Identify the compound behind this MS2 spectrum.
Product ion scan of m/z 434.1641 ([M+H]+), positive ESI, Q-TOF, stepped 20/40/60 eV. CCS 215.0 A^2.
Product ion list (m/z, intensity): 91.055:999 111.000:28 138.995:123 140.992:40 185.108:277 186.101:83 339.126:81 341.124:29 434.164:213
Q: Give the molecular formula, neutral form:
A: C25H24ClN3O2
Q: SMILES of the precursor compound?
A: O=C(c1ccc(Cl)cc1)N1CCC(C(=O)N(Cc2ccccc2)c2ccncc2)CC1
